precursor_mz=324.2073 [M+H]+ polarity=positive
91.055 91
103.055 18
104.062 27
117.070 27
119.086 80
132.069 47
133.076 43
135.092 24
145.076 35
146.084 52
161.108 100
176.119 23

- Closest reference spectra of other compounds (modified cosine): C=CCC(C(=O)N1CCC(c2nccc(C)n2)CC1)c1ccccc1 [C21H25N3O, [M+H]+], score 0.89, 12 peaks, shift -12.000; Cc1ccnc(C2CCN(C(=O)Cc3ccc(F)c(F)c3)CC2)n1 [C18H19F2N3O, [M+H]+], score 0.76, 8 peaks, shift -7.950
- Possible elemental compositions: C20H25N3O (+0.8 ppm), C13H30N3O4P (+8.1 ppm), C16H31ClFNO2 (-8.4 ppm), C17H29N3OS (-9.6 ppm); 17 CHNOPSFCl formulas within 10 ppm
- Neutral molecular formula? C20H25N3O
- Connectivity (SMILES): CCc1ccc(CC(=O)N2CCC(c3nccc(C)n3)CC2)cc1
- Instrument: Bruker timsTOF Pro 2
- Energy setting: 60 eV
- CCS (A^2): 185.6
